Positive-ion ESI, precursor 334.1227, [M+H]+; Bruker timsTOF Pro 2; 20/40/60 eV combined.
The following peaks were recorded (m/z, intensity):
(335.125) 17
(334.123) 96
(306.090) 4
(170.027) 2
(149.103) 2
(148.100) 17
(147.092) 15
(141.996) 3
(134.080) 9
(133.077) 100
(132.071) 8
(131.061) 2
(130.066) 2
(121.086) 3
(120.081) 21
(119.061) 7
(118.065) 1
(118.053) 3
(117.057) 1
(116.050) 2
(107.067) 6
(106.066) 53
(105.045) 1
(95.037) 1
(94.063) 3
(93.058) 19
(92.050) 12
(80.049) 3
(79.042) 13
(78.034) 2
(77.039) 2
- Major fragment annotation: 148.100 C9H12N2+, 147.092 C9H11N2+, 133.077 C8H9N2+, 119.061 C7H7N2+, 106.066 C7H8N+, 93.058 C6H7N+, 92.050 C6H6N+, 79.042 C5H5N+
- Peak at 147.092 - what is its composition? C9H11N2+
- Top-ranked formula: C16H19N3O3S
- Index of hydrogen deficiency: 9
- Which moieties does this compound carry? sulfonamide; pyridine
- What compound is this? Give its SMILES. CCOc1ccc(S(=O)(=O)N(Cc2cccnc2)C2CC2)cn1
